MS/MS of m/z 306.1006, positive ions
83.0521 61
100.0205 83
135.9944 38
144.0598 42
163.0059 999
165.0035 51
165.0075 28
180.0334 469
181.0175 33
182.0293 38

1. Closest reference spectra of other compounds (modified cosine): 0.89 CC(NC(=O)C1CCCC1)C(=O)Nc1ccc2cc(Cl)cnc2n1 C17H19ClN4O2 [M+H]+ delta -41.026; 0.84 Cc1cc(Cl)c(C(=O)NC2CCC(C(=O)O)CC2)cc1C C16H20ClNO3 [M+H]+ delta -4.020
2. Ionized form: [M+H]+
3. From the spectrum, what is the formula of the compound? C15H16ClN3O2
4. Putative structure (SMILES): O=C(CCC1CCOC1)Nc1ccc2cc(Cl)cnc2n1
5. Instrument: Bruker timsTOF Pro 2
6. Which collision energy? 60 eV
7. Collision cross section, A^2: 167.8
